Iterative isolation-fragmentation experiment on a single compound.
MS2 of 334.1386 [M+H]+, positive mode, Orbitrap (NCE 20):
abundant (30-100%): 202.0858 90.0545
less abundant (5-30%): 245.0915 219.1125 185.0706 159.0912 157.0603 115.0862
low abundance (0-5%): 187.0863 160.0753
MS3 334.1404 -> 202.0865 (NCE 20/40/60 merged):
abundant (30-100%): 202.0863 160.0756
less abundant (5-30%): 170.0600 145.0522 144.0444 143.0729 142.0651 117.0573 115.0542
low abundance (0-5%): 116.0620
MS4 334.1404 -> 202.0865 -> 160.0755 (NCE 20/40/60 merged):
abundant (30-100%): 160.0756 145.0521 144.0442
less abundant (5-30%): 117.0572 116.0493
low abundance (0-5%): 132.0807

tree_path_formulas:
C16H20N3O5+ -(C4H8N2O3)-> C12H12NO2+ -(C2H2O)-> C10H10NO+
formula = C16H19N3O5
smiles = COC(=O)CNC(=O)NC(Cc1c[nH]c2ccccc12)C(=O)OC
